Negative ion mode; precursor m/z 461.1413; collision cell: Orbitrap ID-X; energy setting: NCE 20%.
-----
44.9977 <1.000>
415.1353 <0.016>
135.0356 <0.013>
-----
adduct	[M+HCOO]-
formula	C19H21FN6O2S
precursor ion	C20H22FN6O4S-
smiles	O=S(=O)(Cc1ccccc1)N1CCN(Cc2nnnn2-c2cccc(F)c2)CC1
